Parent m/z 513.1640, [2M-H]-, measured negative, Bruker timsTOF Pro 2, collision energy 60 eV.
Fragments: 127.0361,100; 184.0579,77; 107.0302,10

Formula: C12H13F2NO3
Fragments: 184.0579 C9H8F2NO-; 107.0302 C7H4F-
Smiles: CN(CCC(=O)O)C(=O)c1ccc(C(F)F)cc1
